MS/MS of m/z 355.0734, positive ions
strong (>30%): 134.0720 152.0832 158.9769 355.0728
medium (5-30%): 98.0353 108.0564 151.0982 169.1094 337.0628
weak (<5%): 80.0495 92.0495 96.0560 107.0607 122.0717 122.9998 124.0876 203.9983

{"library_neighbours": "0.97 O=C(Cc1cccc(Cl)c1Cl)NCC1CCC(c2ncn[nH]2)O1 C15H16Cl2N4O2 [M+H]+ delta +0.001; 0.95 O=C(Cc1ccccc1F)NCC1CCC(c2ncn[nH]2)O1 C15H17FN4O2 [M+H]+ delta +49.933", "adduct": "[M+H]+", "formula": "C15H16Cl2N4O2", "fragments": "169.1094 C7H13N4O+; 158.9769 C7H5Cl2+; 134.0720 C7H8N3+", "smiles": "O=C(Cc1cc(Cl)ccc1Cl)NCC1CCC(c2ncn[nH]2)O1", "instrument": "Bruker timsTOF Pro 2", "collision_energy": "20/40/60 eV combined", "ccs": "177.8"}
